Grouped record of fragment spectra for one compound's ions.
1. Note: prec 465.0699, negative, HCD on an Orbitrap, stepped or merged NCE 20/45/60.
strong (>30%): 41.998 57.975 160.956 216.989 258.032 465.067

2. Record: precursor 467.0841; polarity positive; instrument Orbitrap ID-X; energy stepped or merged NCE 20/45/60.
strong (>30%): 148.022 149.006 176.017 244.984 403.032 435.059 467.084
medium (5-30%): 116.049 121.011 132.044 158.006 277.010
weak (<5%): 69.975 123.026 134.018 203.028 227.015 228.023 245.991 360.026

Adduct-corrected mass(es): 466.0772 from 465.0699 as [M-H]-; 466.0768 from 467.0841 as [M+H]+.
FORMULA: C22H18N4O4S2
FRAGMENTS: from the [M+H]+ precursor, 435.059 C21H15N4O3S2+, 403.032 C20H11N4O2S2+, 360.026 C19H10N3OS2+, 203.028 C10H7N2OS+, 158.006 C9H4NS+
SMILES: c1(-c2nc(-c3nc(-c4ccccc4)c(NC(=O)OC)s3)sc2NC(=O)OC)ccccc1
